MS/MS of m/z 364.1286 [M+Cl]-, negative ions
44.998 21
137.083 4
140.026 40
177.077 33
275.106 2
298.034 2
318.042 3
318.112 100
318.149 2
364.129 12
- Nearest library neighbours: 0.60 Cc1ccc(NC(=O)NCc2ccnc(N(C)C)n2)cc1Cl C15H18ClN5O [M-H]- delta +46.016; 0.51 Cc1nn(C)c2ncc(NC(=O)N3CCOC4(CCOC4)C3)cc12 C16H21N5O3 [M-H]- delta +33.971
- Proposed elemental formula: C17H22F3NO2
- PRECURSOR_FORMULA: C17H22ClF3NO2-
- Annotate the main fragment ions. 177.077 C8H10F3N-
- Which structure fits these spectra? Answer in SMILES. O=C(CC1CCCCC1)NCC(O)c1ccc(C(F)(F)F)cc1
- Instrument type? Orbitrap ID-X
- Collision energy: NCE 15/20/60 merged
